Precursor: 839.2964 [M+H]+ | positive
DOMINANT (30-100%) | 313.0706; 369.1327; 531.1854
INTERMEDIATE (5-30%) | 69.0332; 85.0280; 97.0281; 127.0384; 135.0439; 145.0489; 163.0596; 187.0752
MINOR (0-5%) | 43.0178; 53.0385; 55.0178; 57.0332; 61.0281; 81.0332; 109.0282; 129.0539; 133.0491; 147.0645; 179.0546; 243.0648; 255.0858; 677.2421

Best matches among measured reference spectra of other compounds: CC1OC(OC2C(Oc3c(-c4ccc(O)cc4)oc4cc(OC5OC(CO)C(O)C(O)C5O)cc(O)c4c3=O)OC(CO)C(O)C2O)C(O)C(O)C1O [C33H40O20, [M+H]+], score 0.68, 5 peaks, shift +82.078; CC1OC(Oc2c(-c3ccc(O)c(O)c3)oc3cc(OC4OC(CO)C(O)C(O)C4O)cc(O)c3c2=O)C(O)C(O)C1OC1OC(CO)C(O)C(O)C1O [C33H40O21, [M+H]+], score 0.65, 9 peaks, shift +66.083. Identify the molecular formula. C39H50O20. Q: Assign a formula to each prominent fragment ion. 531.1854 C27H31O11+, 369.1327 C21H21O6+, 163.0596 C6H11O5+, 145.0489 C6H9O4+, 127.0384 C6H7O3+, 97.0281 C5H5O2+, 85.0280 C4H5O2+, 69.0332 C4H5O+. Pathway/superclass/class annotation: Shikimates and Phenylpropanoids > Flavonoids. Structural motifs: phenol, alcohol, methoxy, glycoside, benzene ring, prenyl. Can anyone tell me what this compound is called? Epimedin A1. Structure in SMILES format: COc1ccc(-c2oc3c(CC=C(C)C)c(OC4OC(CO)C(O)C(O)C4O)cc(O)c3c(=O)c2OC2OC(C)C(O)C(OC3OC(CO)C(O)C(O)C3O)C2O)cc1. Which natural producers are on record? Vancouveria hexandra. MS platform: Orbitrap ID-X, MSn scans merged into one pseudo-MS2. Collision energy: stepped or merged NCE 15/20/40/60.
